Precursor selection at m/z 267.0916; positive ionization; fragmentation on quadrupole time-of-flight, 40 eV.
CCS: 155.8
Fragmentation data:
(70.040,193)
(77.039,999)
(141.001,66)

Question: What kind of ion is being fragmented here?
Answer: [M+H]+
Question: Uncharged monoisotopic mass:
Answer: 266.0837
Question: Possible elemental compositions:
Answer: C12H20Cl2O2 (+1.1 ppm), C11H14N4O2S (+2.2 ppm), C6H9F3N8O (-3.1 ppm), C8H13ClF2N6 (-5.7 ppm); 24 CHNOPSFCl formulas within 10 ppm
Question: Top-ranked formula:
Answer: C11H14N4O2S
Question: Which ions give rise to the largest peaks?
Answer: 141.001 C6H5O2S+, 77.039 C6H5+, 70.040 C2H4N3+
Question: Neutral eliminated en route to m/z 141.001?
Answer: C5H10N4
Question: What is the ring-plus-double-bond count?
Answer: 7
Question: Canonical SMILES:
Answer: CC(Cn1cncn1)NS(=O)(=O)c1ccccc1
Question: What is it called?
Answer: N-[1-(1H-1,2,4-triazol-1-yl)propan-2-yl]benzenesulfonamide
